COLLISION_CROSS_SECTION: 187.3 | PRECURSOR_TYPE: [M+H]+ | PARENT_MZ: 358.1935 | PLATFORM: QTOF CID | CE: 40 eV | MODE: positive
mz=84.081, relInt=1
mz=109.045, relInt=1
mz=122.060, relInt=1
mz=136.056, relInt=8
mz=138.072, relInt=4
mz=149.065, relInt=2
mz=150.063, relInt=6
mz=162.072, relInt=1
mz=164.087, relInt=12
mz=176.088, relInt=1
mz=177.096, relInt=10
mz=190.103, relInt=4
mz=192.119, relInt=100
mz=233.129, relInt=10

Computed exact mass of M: 357.1853. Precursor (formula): C20H25FN3O2+. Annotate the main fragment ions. 233.129 C13H17N2O2+; 192.119 C12H15FN+; 177.096 C11H12FN+; 164.087 C10H11FN+; 136.056 C8H7FN+. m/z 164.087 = C10H11FN+. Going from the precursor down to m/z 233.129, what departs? C7H8FN. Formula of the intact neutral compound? C20H24FN3O2. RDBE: 10. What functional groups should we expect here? amide, aniline nitrogen, benzene ring, piperidine, aryl fluoride. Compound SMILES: Cc1cc(F)ccc1N1CCCC(NC(=O)c2noc3c2CCCC3)C1.
